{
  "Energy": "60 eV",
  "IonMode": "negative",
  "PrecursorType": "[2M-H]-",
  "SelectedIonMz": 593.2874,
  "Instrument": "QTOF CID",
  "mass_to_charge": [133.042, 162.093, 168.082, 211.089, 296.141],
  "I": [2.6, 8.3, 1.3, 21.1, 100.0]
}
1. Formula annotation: C17H19N3O2
2. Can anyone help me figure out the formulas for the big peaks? 296.141 C17H18N3O2-, 211.089 C13H11N2O-, 162.093 C10H12NO-
3. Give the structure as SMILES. N(C(=O)c1cccc(C(=O)NCCC)c1)c1ccnc(C)c1
4. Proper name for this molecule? N1-(2-methylpyridin-4-yl)-N3-propylbenzene-1,3-dicarboxamide
